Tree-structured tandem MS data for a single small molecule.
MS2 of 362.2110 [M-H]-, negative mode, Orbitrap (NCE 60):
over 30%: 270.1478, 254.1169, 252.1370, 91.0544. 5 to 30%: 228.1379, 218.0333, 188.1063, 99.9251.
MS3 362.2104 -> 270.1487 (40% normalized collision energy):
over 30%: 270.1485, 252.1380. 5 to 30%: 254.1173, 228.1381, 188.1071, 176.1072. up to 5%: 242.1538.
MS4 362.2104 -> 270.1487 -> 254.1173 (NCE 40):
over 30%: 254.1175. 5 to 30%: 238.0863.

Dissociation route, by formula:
C24H28NO2- -(C7H8)-> C17H20NO2- -(CH4)-> C16H16NO2-
- Elemental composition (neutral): C24H29NO2
- Based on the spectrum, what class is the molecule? Benzoquinolines
- Chemical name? 9-Benzyl-3,3,6,6-tetramethyl-3,4,6,7,9,10-hexahydro-1,8(2H,5H)-acridinedione
- Structure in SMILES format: CC1(C)CC(=O)C2=C(C1)NC1=C(C(=O)CC(C)(C)C1)C2Cc1ccccc1
